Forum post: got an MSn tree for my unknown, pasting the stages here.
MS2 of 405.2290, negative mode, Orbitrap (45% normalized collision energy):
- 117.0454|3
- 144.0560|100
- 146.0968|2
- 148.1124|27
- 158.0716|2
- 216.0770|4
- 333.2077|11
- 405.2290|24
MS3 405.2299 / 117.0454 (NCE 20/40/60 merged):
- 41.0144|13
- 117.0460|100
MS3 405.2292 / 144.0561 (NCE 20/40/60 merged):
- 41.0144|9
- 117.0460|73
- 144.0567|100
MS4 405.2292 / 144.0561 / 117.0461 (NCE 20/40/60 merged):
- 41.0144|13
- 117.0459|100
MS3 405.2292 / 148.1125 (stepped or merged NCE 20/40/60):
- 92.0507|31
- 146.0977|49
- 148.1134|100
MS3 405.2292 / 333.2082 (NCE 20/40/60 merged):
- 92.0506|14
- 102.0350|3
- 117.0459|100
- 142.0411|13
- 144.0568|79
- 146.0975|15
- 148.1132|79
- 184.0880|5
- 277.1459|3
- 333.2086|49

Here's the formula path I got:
C24H29N4O2-, minus C16H23NO2 gives C8H6N3-, minus CHN gives C7H5N2-
C24H29N4O2-, minus C14H15N3O2 gives C10H14N-
C24H29N4O2-, minus C3H4O2 gives C21H25N4-
Which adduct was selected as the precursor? [M-H]-. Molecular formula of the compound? C24H30N4O2. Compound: ethyl 4-({3-[butyl(phenyl)amino]propyl}amino)quinazoline-2-carboxylate. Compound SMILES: CCCCN(CCCNc1nc(C(=O)OCC)nc2ccccc12)c1ccccc1.
